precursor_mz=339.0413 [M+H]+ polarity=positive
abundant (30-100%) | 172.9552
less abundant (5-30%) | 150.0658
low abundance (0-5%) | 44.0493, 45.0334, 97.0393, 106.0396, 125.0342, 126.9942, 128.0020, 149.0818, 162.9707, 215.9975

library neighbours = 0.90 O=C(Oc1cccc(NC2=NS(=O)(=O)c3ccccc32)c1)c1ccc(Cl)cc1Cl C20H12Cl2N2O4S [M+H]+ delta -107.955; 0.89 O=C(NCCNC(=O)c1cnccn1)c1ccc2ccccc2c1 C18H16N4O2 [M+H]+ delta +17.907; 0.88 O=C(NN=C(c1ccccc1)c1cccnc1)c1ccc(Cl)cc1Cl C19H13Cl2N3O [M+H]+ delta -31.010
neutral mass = 338.0337
candidate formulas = C17H7FN2O5 (+0.4 ppm), C10H21ClFO3PS2 (-0.6 ppm), C10H12F5O5P (-0.7 ppm), C14H12Cl2N4O2 (+0.9 ppm), C18H11O5P (-1.1 ppm); 65 CHNOPSFCl formulas within 5 ppm
formula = C14H12Cl2N4O2
fragments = 215.9975 C9H8Cl2NO+; 172.9552 C7H3Cl2O+; 150.0658 C7H8N3O+
rdbe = 10
smiles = O=C(NCCNC(=O)c1cnccn1)c1ccc(Cl)cc1Cl
instrument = Orbitrap ID-X
collision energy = 60% (normalized)
